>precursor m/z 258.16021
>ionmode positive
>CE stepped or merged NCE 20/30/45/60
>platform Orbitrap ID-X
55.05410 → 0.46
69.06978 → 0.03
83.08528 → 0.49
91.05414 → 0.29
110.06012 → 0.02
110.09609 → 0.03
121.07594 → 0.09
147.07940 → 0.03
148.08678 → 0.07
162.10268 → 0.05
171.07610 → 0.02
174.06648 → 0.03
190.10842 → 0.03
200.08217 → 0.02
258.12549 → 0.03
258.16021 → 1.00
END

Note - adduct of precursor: [M+H]+. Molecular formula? C15H19N3O. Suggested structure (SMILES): Cc1cccn2c(NC(=O)C(C)C3CCC3)cnc12.
